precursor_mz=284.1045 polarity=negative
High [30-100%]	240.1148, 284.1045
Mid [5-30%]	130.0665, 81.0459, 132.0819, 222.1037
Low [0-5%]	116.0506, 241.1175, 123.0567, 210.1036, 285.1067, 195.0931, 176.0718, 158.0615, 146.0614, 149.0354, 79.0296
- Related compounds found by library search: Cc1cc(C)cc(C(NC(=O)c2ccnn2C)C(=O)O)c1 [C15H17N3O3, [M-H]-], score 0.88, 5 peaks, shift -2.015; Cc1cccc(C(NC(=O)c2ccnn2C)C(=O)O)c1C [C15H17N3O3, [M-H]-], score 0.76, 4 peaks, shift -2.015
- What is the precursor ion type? [M-H]-
- From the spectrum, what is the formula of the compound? C15H15N3O3
- For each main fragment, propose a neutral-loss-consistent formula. 240.1148 C14H14N3O-, 130.0665 C9H8N-, 81.0459 C4H5N2-
- Structure, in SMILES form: Cc1c[nH]nc1C(=O)N1CC(CC(=O)O)c2ccccc21
- What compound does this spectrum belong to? 2-[1-(4-methyl-1H-pyrazole-3-carbonyl)-2,3-dihydro-1H-indol-3-yl]acetic acid
- Instrument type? Bruker timsTOF Pro 2
- Which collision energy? 20/40/60 eV combined
- CCS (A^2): 165.3
